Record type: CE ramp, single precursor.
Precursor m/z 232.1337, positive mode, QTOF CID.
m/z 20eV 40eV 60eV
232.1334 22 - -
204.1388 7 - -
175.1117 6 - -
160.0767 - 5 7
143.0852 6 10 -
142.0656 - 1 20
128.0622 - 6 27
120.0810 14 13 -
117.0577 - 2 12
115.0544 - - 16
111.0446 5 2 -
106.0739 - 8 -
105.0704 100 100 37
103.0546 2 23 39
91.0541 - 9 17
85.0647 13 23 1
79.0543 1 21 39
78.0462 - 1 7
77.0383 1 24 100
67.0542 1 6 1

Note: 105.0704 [C8H9+] is the top peak at low CE, replaced by 77.0383 [C6H5+] once the energy is high.
1. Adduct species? [M+H-H2O]+
2. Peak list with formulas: 142.0656 C10H8N+; 120.0810 C8H10N+; 117.0577 C8H7N+; 105.0704 C8H9+; 103.0546 C8H7+; 91.0541 C7H7+; 85.0647 C5H9O+; 79.0543 C6H7+
3. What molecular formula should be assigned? C14H19NO3
4. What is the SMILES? O=C(NCc1cccc(CO)c1)C1CCCCO1
